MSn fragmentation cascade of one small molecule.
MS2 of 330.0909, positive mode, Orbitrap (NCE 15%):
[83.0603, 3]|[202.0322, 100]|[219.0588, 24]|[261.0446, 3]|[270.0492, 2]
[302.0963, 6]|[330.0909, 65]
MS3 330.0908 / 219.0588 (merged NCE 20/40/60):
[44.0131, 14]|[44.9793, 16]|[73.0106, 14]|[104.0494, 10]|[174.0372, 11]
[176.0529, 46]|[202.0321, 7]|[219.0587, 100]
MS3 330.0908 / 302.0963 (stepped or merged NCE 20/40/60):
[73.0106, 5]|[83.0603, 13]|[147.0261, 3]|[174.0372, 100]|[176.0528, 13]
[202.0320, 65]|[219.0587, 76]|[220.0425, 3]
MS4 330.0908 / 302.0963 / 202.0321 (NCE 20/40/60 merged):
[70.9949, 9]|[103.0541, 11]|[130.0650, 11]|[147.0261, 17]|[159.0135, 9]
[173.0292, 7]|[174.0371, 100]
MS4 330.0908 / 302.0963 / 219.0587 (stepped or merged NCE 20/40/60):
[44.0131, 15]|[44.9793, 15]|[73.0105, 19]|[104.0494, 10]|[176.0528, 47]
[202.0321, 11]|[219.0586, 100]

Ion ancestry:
C16H16N3O3S+, minus C5H5NO2 gives C11H11N2OS+
C16H16N3O3S+, minus CO gives C15H16N3O2S+, minus C4H8N2O gives C11H8NOS+
C16H16N3O3S+, minus CO gives C15H16N3O2S+, minus C4H5NO gives C11H11N2OS+
- So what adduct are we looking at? [M+H]+
- Which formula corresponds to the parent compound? C16H15N3O3S
- Proposed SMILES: Cc1csc(-c2cccc(C(=O)NC3CCC(=O)NC3=O)c2)n1
